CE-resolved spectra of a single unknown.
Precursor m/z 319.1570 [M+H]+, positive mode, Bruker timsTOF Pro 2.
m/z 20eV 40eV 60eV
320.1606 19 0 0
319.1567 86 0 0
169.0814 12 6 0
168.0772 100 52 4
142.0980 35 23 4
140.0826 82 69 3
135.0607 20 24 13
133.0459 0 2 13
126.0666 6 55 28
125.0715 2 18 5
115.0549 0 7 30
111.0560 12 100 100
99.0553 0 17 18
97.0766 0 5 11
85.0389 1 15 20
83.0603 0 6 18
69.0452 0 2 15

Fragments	168.0772 C7H10N3O2+, 142.0980 C6H12N3O+, 135.0607 C9H8F+, 133.0459 C9H6F+, 126.0666 C5H8N3O+, 99.0553 C4H7N2O+, 97.0766 C5H9N2+, 85.0389 C3H5N2O+
Formula	C16H19FN4O2
Smiles	O=C(NC1CC1c1ccc(F)cc1)N1CCN2C(=O)NCC2C1
Name	N-[(1R,2S)-2-(4-fluorophenyl)cyclopropyl]-3-oxo-octahydroimidazo[1,5-a]pyrazine-7-carboxamide
